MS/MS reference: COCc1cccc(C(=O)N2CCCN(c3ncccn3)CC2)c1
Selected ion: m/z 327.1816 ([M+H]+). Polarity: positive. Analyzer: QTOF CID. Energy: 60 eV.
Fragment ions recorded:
77.039   8
89.039   100
91.054   16
119.049   6
121.065   13
149.061   12
Ion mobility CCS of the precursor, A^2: 171.8
